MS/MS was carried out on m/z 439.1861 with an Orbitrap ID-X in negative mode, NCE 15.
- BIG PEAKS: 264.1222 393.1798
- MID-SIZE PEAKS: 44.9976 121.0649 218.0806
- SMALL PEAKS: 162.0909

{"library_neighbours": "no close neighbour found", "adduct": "[M+HCOO]-", "formula": "C23H26N2O4", "fragments": "393.1798 C23H25N2O4-; 264.1222 C14H18NO4-; 218.0806 C12H12NO3-; 121.0649 C8H9O-; 44.9976 CHO2-", "groups": "ester; amide; benzene ring; indole", "smiles": "CCOC(=O)C(Cc1c[nH]c2ccccc12)NC(=O)COc1ccc(CC)cc1"}
